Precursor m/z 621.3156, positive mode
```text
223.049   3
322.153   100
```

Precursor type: [2M+Na]+
Monoisotopic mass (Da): 299.1634
What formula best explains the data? C17H21N3O2
Which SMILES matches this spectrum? CC(C)C1CCN1C(=O)NCc1cc(-c2ccccc2)on1
MS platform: Bruker timsTOF Pro 2
CE: 40 eV
CCS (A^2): 249.8
